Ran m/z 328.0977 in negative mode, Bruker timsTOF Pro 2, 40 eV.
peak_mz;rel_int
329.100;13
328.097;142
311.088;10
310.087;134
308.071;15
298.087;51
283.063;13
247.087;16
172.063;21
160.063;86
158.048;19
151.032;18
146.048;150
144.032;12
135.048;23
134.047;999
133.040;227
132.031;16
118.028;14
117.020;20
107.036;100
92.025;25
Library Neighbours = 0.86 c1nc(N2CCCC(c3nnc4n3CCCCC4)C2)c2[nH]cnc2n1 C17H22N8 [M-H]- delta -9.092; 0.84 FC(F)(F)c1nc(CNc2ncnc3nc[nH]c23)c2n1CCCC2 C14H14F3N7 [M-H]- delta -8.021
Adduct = [M-H]-
Candidate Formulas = C13H25ClFNOS2 (-0.1 ppm), C21H15NO3 (-0.7 ppm), C12H17FN5O3P (-1.0 ppm), C16H16ClN5O (+1.9 ppm), C12H22Cl2FN3O2 (-7.1 ppm); 60 CHNOPSFCl formulas within 10 ppm
Formula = C16H16ClN5O
Fragments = 310.087 C16H13ClN5-; 298.087 C15H13ClN5-; 160.063 C7H6N5-; 146.048 C6H4N5-; 134.047 C5H4N5-
Neutral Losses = H2O (water) to 310.087, CH2O (formaldehyde) to 298.087
Smiles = OCC1CN(c2ncnc3nc[nH]c23)CC1c1ccc(Cl)cc1
Name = [(3S,4R)-4-(4-chlorophenyl)-1-(7H-purin-6-yl)pyrrolidin-3-yl]methanol
